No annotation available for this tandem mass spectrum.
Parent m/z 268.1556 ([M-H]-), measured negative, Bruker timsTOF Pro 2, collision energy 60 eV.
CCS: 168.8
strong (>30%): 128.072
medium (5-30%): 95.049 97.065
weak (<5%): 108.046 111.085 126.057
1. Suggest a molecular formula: C14H23NO4
2. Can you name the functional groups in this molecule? carboxylic acid; amide; piperidine
3. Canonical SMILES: O=C(O)C1CCCCN1C(=O)COC1CCCCC1
